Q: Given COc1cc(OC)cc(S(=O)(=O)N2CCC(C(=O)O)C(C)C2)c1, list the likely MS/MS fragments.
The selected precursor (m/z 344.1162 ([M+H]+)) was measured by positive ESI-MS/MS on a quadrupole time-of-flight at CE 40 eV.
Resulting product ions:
70.0652 (4, C4H8N+), 77.0393 (8, C6H5+), 79.0553 (4, C6H7+), 82.0654 (5, C5H8N+), 94.0427 (4, C6H6O+), 96.0816 (17, C6H10N+), 98.0962 (6, C6H12N+), 105.0337 (2, C7H5O+), 107.0130 (2, C6H3O2+), 107.0498 (13, C7H7O+), 109.0654 (8, C7H9O+), 122.0366 (47, C7H6O2+), 126.0911 (2, C7H12NO+), 137.0600 (100, C8H9O2+), 155.0694 (2), 185.0274 (2, C8H9O3S+)
